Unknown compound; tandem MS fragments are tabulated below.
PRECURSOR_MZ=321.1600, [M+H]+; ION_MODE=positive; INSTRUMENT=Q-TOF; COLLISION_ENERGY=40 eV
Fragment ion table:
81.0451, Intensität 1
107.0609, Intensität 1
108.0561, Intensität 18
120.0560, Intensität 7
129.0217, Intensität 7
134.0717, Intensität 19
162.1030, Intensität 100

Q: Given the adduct [M+H]+, what is the neutral mass? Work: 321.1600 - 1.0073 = 320.1527 Da.
Mass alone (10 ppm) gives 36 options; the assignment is C15H21ClN6, error +3.4 ppm, RDBE 8.
Fragment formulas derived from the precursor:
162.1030 C9H12N3+, loss of C6H10ClN3
134.0717 C7H8N3+, loss of C8H14ClN3
129.0217 C5H6ClN2+, loss of C10H16N4
120.0560 C6H6N3+, loss of C9H16ClN3
108.0561 C5H6N3+, loss of C10H16ClN3
So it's CN(Cc1nn(C)cc1Cl)C1CCCN(c2cccnn2)C1, which fits C15H21ClN6.
